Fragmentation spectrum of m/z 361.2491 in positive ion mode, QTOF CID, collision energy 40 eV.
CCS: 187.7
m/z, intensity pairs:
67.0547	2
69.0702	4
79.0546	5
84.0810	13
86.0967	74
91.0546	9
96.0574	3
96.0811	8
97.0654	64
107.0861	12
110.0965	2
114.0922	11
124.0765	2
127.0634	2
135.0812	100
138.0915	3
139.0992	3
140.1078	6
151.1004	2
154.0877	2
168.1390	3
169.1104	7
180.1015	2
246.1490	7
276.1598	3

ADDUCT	[M+H]+
FORMULA	C21H32N2O3
SMILES	Cc1ccc(OC(C)C(=O)NCC2(N3CCCCC3)CCOCC2)cc1
